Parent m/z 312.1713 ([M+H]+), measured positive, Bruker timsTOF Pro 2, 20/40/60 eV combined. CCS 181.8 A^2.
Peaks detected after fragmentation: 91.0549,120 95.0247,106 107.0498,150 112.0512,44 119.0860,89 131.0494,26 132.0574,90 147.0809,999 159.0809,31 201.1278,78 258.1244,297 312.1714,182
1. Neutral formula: C18H21N3O2
2. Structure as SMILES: O=C(NC1CCc2cc(O)ccc2C1)c1ccnn1C1CCC1
